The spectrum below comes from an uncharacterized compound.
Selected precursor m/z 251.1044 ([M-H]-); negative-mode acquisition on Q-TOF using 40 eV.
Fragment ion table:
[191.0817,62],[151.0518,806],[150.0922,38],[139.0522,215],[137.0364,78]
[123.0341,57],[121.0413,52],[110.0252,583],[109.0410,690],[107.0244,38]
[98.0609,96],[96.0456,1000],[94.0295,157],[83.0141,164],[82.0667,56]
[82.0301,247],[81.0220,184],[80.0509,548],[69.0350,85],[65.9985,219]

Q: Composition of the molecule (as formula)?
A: C12H16N2O4
Q: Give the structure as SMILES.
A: C=C(C)CC(NC(=O)c1c(C)noc1C)C(=O)O
